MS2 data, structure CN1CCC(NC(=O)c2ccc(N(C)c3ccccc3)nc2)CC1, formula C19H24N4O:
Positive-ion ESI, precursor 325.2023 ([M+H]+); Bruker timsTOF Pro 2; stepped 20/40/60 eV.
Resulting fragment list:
strong (>30%): 211.0872
medium (5-30%): 156.0811 168.0686 183.0919 325.2030
weak (<5%): 115.0546 141.0577 182.0843
